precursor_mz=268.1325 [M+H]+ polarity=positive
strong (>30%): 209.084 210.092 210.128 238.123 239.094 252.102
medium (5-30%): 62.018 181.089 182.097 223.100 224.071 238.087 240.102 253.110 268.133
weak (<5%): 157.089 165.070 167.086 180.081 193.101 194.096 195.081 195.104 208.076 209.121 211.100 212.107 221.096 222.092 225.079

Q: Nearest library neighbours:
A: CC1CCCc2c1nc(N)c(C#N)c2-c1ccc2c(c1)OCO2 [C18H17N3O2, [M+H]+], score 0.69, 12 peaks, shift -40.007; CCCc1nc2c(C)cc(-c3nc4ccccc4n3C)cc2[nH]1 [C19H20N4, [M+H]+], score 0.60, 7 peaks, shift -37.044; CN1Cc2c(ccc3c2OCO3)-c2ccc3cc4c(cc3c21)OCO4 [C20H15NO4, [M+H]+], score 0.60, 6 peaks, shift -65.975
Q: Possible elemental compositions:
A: C12H17F4NO (+2.2 ppm), C17H17NO2 (-2.6 ppm), C8H19FN5O2P (-3.1 ppm), C9H19ClFN5O (-3.7 ppm); 9 CHNOPSFCl formulas within 5 ppm
Q: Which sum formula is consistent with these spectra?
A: C17H17NO2
Q: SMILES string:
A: CCc1cccc2c1N(C)Cc1cc3c(cc1-2)OCO3
Q: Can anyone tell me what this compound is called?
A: HLY78
Q: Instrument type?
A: Orbitrap ID-X
Q: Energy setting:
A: 45% (normalized)
